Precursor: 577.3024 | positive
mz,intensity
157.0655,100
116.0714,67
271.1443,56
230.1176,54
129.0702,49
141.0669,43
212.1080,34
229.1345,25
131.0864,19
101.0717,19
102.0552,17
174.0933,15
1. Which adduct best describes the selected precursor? [2M+H]+
2. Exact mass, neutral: 288.1474
3. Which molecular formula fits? C16H20N2O3
4. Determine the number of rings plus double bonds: 8
5. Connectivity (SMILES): CC(=O)N1CC(NC(=O)C2(O)CCc3ccccc3C2)C1
6. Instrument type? Bruker timsTOF Pro 2
7. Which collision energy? 60 eV
8. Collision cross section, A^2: 237.5
